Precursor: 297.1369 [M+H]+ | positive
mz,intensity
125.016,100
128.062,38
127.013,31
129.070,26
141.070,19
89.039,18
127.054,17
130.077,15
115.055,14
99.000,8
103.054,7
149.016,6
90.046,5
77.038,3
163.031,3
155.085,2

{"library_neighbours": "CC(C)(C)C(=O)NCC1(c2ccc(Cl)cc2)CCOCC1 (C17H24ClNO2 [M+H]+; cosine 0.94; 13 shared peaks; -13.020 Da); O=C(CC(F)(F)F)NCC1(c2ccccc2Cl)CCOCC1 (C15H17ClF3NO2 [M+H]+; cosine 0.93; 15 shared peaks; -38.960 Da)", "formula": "C15H21ClN2O2", "precursor_ion": "C15H22ClN2O2+", "rdbe": "6", "groups": "urea; benzene ring; aryl chloride", "smiles": "CCNC(=O)NCC1(c2cccc(Cl)c2)CCOCC1", "name": "1-{[4-(3-chlorophenyl)oxan-4-yl]methyl}-3-ethylurea", "instrument": "Bruker timsTOF Pro 2", "collision_energy": "60 eV", "ccs": "168.2"}
